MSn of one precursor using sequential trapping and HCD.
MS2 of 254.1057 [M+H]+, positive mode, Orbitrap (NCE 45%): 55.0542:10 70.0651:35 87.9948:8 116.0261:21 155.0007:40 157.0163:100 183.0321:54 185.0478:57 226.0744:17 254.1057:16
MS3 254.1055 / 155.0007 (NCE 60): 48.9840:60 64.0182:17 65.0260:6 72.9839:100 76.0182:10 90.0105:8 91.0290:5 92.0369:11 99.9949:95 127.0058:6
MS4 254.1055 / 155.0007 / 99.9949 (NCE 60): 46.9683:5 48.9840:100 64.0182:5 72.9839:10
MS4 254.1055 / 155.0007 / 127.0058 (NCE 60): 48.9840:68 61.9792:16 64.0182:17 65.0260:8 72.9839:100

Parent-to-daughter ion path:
C12H17ClN3O+, minus C6H13N gives C6H4ClN2O+, minus C2HNO gives C4H3ClN+
C12H17ClN3O+, minus C6H13N gives C6H4ClN2O+, minus CO gives C5H4ClN2+
- Formula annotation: C12H16ClN3O
- SMILES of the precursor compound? CCNc1ncc(C(=O)N2CCCC2)cc1Cl
